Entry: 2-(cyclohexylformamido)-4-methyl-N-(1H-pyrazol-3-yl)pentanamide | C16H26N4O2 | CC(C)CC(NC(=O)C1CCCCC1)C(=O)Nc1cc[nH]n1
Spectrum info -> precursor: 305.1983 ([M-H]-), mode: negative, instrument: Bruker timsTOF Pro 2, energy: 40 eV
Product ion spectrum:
WEAK (up to 5%)	126.093 [C7H12NO-], 137.047 [C5H5N4O-], 305.199 [C16H25N4O2-]
MEDIUM (5 to 30%)	108.021 [C4H2N3O-], 222.150 [C13H20NO2-]
STRONG (over 30%)	82.042 [C3H4N3-], 195.125 [C9H15N4O-]
CCS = 182.2
